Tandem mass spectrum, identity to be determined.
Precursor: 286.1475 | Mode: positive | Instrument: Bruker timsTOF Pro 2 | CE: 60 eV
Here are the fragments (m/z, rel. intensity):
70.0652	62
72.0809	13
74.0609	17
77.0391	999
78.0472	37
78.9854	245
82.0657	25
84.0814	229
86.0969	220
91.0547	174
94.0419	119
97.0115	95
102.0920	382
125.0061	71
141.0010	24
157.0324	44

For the [M+H]+ case the neutral comes to 286.1475 - 1.0073 = 285.1402 Da.
20 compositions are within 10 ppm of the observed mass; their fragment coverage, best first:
C14H23NO3S +1.3 ppm, 95%
C12H17F2N5O +0.4 ppm, 82%
C14H20FNO4 +9.1 ppm, 81%
C14H21ClFN3 -2.0 ppm, 67%
Under C14H23NO3S, m/z 78.9854 reads as CH3O2S+; under C12H17F2N5O it has no valid formula.
In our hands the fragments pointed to C14H23NO3S: +1.3 ppm, RDBE 4.
So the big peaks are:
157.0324 C7H9O2S+, loss of C7H15NO
125.0061 C6H5OS+, loss of C8H19NO2
102.0920 C5H12NO+, loss of C9H12O2S
97.0115 C5H5S+, loss of C9H19NO3
86.0969 C5H12N+, loss of C9H12O3S
84.0814 C5H10N+, loss of C9H14O3S
78.9854 CH3O2S+, loss of C13H21NO
77.0391 C6H5+, loss of C8H19NO3S; phenyl
70.0652 C4H8N+, loss of C10H16O3S
Substructures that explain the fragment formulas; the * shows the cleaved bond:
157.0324 *CS(=O)(=O)c1ccccc1
78.9854 *CS(*)(=O)=O
77.0391 *c1ccccc1
The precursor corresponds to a C14H23NO3S species with structure CC(C)N(CCCO)CCS(=O)(=O)c1ccccc1.
